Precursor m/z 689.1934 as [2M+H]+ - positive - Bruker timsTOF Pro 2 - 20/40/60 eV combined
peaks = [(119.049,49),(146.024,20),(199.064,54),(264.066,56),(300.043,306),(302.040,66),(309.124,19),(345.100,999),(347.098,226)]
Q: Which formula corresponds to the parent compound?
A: C18H17ClN2O3
Q: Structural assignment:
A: CN(C)C(=O)c1ccc(Cl)c(NC(=O)C2COc3ccccc32)c1
Q: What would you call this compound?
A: N-[2-chloro-5-(dimethylcarbamoyl)phenyl]-2,3-dihydro-1-benzofuran-3-carboxamide
